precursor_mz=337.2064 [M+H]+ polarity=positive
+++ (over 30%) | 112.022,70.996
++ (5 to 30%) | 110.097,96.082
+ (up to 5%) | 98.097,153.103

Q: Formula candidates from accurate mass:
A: C17H34ClO2P (+1.9 ppm), C17H28N4OS (+2.2 ppm), C14H26F2N4O3 (+5.4 ppm); 24 CHNOPSFCl formulas within 10 ppm
Q: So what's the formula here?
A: C17H28N4OS
Q: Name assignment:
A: 1-({1-[(2-methyl-1,3-thiazol-4-yl)methyl]piperidin-4-yl}methyl)-3-(3-methylbut-2-en-1-yl)urea
Q: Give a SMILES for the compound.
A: CC(C)=CCNC(=O)NCC1CCN(Cc2csc(C)n2)CC1
Q: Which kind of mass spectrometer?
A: Bruker timsTOF Pro 2
Q: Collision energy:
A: 60 eV
Q: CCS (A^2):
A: 185.8
